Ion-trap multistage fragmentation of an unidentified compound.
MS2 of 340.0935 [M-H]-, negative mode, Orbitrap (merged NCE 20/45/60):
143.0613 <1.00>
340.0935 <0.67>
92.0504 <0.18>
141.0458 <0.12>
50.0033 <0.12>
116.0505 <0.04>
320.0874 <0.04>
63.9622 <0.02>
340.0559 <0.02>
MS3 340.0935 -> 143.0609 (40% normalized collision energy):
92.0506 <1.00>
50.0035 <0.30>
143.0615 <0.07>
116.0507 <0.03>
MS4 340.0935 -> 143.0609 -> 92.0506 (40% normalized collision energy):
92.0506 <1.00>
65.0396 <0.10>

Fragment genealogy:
C15H16F2N3O2S- -(C6H9F2NO2S)-> C9H7N2- -(C3HN)-> C6H6N-
1. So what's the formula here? C15H17F2N3O2S
2. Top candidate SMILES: S(=O)(=O)(NC1CCC(F)(F)CC1)c1cnn(-c2ccccc2)c1
